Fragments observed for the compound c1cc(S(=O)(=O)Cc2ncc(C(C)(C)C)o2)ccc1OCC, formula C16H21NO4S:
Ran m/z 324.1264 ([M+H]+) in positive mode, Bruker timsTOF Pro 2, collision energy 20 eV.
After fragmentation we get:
above 30% of base peak: 96.0810 138.0917 169.0322 324.1267. below 5%: 141.0007 171.0292.
Collision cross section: 182.0
